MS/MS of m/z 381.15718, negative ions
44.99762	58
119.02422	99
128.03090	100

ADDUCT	[M+HCOO]-
CANDIDATE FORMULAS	C19H20N4O2 (+1.0 ppm), C14H23F3N4S (-1.7 ppm), C13H26Cl2N6 (-1.9 ppm); 22 CHNOPSFCl formulas within 5 ppm
FORMULA	C19H20N4O2
RDBE	12
SMILES	Cc1cccc(NC(=O)N2CCC(Oc3ncccc3C#N)CC2)c1
INSTRUMENT	Orbitrap ID-X
COLLISION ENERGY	NCE 30
